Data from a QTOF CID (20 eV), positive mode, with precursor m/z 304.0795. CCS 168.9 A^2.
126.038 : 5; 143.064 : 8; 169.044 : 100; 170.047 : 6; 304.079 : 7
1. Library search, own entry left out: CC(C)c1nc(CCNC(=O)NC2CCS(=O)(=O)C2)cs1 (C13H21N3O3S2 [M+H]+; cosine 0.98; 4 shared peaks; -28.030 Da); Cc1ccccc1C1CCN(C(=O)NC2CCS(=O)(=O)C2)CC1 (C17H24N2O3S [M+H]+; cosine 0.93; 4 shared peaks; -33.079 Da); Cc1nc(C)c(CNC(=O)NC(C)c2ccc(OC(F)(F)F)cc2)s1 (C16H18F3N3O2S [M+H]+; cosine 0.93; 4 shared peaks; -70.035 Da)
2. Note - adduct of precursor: [M+H]+
3. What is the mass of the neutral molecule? 303.0711
4. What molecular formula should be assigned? C11H17N3O3S2
5. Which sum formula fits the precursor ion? C11H18N3O3S2+
6. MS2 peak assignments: 169.044 C7H9N2OS+, 143.064 C6H11N2S+, 126.038 C6H8NS+
7. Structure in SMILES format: S1(=O)(=O)CCC(NC(=O)NCCc2csc(C)n2)C1
